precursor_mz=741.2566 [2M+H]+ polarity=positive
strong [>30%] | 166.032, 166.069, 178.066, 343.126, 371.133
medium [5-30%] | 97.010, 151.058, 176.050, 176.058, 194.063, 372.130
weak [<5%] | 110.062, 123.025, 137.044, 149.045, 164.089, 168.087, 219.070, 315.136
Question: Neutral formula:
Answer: C19H19FN4OS
Question: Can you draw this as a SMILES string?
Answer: Cc1cc(F)ccc1-n1cc(C(=O)N2CCC(c3ccsc3)CC2)nn1
Question: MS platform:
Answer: Bruker timsTOF Pro 2
Question: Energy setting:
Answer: 40 eV
Question: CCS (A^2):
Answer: 272.6
